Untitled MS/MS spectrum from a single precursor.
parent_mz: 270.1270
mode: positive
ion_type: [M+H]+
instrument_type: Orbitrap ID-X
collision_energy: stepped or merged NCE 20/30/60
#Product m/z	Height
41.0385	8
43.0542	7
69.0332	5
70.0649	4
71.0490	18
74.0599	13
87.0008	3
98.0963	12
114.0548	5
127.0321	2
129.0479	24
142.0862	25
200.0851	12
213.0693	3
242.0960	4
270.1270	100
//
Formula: C12H19N3O2S
Smiles: CCN(C(=O)c1nnc(C(C)C)s1)C1CCOC1
